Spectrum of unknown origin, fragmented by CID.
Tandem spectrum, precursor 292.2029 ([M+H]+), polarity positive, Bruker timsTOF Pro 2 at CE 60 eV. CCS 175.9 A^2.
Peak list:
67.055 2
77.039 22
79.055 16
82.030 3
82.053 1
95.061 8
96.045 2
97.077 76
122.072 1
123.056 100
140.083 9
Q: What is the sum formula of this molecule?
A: C16H25N3O2
Q: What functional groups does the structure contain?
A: amide; alcohol; pyrazole
Q: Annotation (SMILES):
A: Cc1nn(C(C)(C)C)c(C)c1C(=O)NC1C=CC(CO)C1
